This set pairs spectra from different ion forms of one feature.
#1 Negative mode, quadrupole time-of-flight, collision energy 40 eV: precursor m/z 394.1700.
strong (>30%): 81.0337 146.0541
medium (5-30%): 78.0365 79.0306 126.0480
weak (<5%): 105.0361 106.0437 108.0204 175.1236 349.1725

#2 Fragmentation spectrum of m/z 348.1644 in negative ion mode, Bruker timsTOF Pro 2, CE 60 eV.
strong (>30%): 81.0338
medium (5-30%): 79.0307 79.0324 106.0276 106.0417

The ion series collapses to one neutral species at 349.1718 from 394.1700 as [M+HCOO]-, 349.1717 from 348.1644 as [M-H]-.
1. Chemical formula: C17H21F2N5O
2. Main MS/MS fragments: from the [M+HCOO]- precursor, 175.1236 C11H15N2-, 146.0541 C5H6F2N3-, 81.0337 C5H5O-, 79.0306 C4H3N2-
3. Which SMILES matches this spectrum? O=C(Nc1cnn(CC(F)F)c1)NC1CCCN(c2ccccc2)C1
